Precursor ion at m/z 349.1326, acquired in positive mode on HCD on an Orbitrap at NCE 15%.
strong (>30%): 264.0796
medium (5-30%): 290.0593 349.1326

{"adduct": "[M+H]+", "candidate_formulas": "C16H20N4O3S (-0.8 ppm), C8H22ClFN8O2S (-1.7 ppm), C9H26ClN6O2PS (-3.1 ppm), C8H19ClF2N8O3 (+4.7 ppm); 43 CHNOPSFCl formulas within 5 ppm", "formula": "C16H20N4O3S", "class": "Organoheterocyclic compounds > Pyridines and derivatives > Pyridinesulfonamides", "smiles": "c1(S(=O)(=O)NC(=O)NC(C)C)cnccc1Nc1cccc(C)c1", "name": "Torasemide"}
